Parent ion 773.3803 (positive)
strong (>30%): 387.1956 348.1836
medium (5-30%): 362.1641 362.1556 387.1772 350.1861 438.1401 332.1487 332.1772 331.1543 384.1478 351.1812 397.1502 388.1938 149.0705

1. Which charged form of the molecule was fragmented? [2M+H]+
2. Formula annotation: C22H22N6O
3. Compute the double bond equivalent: 15
4. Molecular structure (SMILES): c1ccc(-n2ccnn2)cc1C(=O)N1CCCN(Cc2ccc(C#N)cc2)CC1
5. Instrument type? Bruker timsTOF Pro 2
6. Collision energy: 20/40/60 eV combined
7. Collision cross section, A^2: 255.0
